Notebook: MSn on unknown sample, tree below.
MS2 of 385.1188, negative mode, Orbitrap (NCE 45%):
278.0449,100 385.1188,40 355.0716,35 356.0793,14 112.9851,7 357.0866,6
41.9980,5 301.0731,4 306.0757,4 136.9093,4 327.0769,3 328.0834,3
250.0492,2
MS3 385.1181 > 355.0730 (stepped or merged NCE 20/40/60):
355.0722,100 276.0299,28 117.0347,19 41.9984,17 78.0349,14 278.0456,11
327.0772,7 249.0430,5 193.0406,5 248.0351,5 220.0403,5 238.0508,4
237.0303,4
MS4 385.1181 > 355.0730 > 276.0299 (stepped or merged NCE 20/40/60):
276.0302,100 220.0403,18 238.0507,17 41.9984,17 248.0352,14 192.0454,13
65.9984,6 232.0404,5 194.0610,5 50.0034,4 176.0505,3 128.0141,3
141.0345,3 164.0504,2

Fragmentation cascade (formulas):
C23H17N2O4- -(C2H6)-> C21H11N2O4- -(C5H5N)-> C16H6NO4-
Question: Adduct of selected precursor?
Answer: [M-H]-
Question: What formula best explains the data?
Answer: C23H18N2O4
Question: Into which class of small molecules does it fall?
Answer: Phenylpropanoids and polyketides > Flavonoids
Question: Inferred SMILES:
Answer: CCOc1ccccc1-c1cc(=O)c2ccc(NC(=O)c3ccncc3)cc2o1
